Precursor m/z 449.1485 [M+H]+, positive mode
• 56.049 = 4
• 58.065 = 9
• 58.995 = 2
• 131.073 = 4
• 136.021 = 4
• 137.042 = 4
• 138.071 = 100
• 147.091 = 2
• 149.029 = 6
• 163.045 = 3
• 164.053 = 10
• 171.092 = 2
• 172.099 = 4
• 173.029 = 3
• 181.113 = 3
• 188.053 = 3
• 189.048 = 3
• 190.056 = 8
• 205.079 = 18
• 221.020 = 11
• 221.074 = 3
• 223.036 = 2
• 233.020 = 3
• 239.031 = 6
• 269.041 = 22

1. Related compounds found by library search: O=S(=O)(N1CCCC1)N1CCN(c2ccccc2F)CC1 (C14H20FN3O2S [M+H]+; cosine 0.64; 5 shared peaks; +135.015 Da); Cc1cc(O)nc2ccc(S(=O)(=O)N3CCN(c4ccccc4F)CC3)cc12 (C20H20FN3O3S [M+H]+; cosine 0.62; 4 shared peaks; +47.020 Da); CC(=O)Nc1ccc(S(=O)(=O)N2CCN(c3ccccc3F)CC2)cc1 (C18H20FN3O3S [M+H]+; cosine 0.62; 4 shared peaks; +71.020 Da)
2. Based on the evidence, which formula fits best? C21H25FN4O2S2
3. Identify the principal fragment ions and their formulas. 269.041 C11H13N2O2S2+; 221.020 C10H9N2S2+; 205.079 C11H13N2S+; 138.071 C8H9FN+; 58.065 C3H8N+
4. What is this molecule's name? 1-{[4-(3,4-DIMETHYL-1H-PYRAZOL-5-YL)-2,5-DIMETHYLTHIOPHEN-3-YL]SULFONYL}-4-(2-FLUOROPHENYL)PIPERAZINE
5. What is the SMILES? Cc1[nH]nc(-c2c(C)sc(C)c2S(=O)(=O)N2CCN(c3ccccc3F)CC2)c1C
6. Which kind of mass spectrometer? Orbitrap ID-X
7. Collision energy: NCE 60
